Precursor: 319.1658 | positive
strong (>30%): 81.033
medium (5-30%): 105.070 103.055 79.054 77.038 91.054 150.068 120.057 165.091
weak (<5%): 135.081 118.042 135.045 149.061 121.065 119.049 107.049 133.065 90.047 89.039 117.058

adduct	[M+H]+
formula	C17H22N2O4
fragments	105.070 C8H9+; 103.055 C8H7+; 81.033 C5H5O+
diagnostic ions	91.054 = benzyl/tropylium, 77.038 = phenyl
groups	methoxy; urea; benzene ring; furan
smiles	COc1ccc(CCNC(=O)N(C)Cc2ccco2)c(OC)c1
instrument	Bruker timsTOF Pro 2
collision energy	60 eV
ccs	172.3
